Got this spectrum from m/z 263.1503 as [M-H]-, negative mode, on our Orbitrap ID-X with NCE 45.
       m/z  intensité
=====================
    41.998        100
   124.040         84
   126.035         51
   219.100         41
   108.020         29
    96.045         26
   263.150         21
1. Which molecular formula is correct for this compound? C13H20N4O2
2. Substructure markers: 41.998 = cyanate
3. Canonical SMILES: CC(C)Cn1cc(NC(=O)C2CCNC(=O)C2)cn1
